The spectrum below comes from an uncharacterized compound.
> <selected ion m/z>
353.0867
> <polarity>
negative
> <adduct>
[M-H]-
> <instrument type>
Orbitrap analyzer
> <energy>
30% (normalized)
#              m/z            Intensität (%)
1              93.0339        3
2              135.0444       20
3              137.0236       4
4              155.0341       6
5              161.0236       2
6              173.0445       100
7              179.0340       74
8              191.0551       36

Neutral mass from [M-H]-: 353.0867 + 1.0073 = 354.0940 Da.
Formula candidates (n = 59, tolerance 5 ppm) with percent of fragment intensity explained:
C10H19N4O8P -0.2 ppm, 99%
C14H20F2O6S -2.5 ppm, 99%
C10H11FN10O4 -2.5 ppm, 100%
C16H18O9 -3.1 ppm, 100%
C12H14F4N4O4 -3.2 ppm, 100%
Tie-break: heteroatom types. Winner C16H18O9 (-3.1 ppm, RDBE 8); runner-up C10H11FN10O4 needs more element kinds.
How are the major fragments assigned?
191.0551 C7H11O6-, loss of a caffeoyl unit (C9H6O3); quinate
179.0340 C9H7O4-, loss of C7H10O5; caffeate
173.0445 C7H9O5-, loss of C9H8O4
155.0341 C7H7O4-, loss of C9H10O5
135.0444 C8H7O2-, loss of C8H10O7
For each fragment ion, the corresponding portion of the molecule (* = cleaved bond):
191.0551 *OC1C(O)CC(O)(C(=O)O)CC1O
179.0340 *OC(=O)C=Cc1ccc(O)c(O)c1
173.0445 *C1C(O)CC(O)(C(=O)O)CC1O
135.0444 *C=Cc1ccc(O)c(O)c1
Classification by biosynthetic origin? Shikimates and Phenylpropanoids; Phenylpropanoids (C6-C3)
The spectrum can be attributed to Cryptochlorogenic acid, C16H18O9, O=C(C=Cc1ccc(O)c(O)c1)OC1C(O)CC(O)(C(=O)O)CC1O.
